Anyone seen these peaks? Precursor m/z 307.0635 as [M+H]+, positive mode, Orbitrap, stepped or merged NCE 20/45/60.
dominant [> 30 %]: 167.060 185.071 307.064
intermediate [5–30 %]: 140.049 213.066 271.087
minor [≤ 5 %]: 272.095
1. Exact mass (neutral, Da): 306.0560
2. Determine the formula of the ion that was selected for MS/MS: C18H12ClN2O+
3. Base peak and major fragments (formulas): 272.095 C18H12N2O+, 271.087 C18H11N2O+, 167.060 C11H7N2+
4. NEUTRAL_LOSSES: Cl (a chlorine radical) to 272.095; ClH (hydrogen chloride) to 271.087
5. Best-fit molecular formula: C18H11ClN2O
6. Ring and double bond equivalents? 14
7. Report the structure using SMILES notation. O=C(c1ccccc1Cl)c1nccc2c1[nH]c1ccccc12
